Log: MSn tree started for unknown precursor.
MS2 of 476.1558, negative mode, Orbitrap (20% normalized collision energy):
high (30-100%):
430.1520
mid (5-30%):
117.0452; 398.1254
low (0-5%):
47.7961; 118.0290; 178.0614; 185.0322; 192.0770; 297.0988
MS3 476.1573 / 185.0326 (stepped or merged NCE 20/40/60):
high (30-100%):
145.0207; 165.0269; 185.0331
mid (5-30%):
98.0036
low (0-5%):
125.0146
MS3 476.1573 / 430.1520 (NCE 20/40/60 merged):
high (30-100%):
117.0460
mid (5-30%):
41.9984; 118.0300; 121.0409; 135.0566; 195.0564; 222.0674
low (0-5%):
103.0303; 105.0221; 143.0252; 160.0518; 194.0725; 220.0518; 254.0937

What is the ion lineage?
C24H22N5O6-, minus CH2O2 gives C23H20N5O4-
- What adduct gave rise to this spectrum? [M+HCOO]-
- Which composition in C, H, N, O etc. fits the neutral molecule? C23H21N5O4
- SMILES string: COc1ccccc1C=NNC(=O)c1cccc(C(=O)NN=Cc2ccccc2OC)n1
